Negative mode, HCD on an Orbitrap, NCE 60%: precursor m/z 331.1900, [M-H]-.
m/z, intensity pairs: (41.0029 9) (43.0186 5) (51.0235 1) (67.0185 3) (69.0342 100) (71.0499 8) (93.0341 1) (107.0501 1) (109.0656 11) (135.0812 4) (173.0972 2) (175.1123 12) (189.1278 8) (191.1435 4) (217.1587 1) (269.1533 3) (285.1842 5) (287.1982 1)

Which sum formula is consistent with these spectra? C20H28O4
Any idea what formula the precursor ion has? C20H27O4-
Compound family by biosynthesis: Terpenoids > Diterpenoids > Colensane and Clerodane diterpenoids
Annotation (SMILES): CC1CC(O)C2(C)C(C(=O)O)=CCCC2C1(C)CCc1ccoc1
Annotated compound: 5-[2-(FURAN-3-YL)ETHYL]-8-HYDROXY-5,6,8A-TRIMETHYL-3,4,4A,6,7,8-HEXAHYDRONAPHTHALENE-1-CARBOXYLIC ACID
